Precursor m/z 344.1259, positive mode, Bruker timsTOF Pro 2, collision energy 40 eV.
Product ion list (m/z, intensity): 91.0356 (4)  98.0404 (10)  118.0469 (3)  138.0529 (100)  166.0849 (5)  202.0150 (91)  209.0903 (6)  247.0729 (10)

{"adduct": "[M+H]+", "formula": "C12H20F3N3O3S", "smiles": "CN(C)S(=O)(=O)C1CN(C(=O)NC2CCC2)CC1C(F)(F)F"}
